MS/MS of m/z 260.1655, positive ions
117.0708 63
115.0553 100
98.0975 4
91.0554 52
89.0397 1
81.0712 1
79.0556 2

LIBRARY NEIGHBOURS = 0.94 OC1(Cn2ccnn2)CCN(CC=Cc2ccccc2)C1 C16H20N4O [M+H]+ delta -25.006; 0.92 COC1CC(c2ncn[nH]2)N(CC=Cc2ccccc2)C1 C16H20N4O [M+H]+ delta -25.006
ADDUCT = [M+H]+
NEUTRAL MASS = 259.1572
FORMULA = C16H21NO2
PRECURSOR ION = C16H22NO2+
SMILES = CC1(CO)CCCN1C(=O)C1Cc2ccccc2C1
INSTRUMENT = Bruker timsTOF Pro 2
COLLISION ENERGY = 60 eV
CCS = 163.3
